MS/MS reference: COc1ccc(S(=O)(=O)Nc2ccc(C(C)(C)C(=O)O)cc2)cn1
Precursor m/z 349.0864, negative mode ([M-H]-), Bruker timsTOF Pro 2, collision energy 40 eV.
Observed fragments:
263.050:100[C12H11N2O3S-] 303.081:40[C15H15N2O3S-] 184.065:22 172.007:22[C6H6NO3S-] 289.065:16[C14H13N2O3S-] 305.096:7[C15H17N2O3S-] 349.087:7[C16H17N2O5S-] 224.096:6
